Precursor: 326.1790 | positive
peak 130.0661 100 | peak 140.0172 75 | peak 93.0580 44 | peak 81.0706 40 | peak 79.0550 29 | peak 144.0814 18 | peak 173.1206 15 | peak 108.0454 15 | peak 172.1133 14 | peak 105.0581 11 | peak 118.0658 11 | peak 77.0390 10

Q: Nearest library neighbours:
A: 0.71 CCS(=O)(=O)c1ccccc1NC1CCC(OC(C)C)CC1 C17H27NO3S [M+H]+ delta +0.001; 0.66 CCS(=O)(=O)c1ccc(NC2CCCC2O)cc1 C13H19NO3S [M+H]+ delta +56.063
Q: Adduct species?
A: [M+H]+
Q: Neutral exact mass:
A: 325.1712
Q: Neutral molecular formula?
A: C17H27NO3S
Q: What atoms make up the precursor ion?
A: C17H28NO3S+
Q: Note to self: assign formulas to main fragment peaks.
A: 140.0172 C6H6NOS+, 130.0661 C9H8N+, 93.0580 C6H7N+
Q: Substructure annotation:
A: sulfone, aniline nitrogen, benzene ring
Q: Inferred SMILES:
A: CCS(=O)(=O)c1ccc(NC2CCC(OC(C)C)CC2)cc1
Q: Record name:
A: 4-(ethanesulfonyl)-N-[4-(propan-2-yloxy)cyclohexyl]aniline
Q: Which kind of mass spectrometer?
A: Bruker timsTOF Pro 2
Q: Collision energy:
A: 60 eV
Q: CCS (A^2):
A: 183.6
